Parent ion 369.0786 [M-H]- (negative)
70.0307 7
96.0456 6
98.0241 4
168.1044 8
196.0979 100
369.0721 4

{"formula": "C17H20Cl2N2O3", "smiles": "CC(NC(=O)C1CC(=O)N(c2cc(Cl)cc(Cl)c2)C1)C1CCCO1", "instrument": "Bruker timsTOF Pro 2", "collision_energy": "stepped 20/40/60 eV", "ccs": "185.2"}
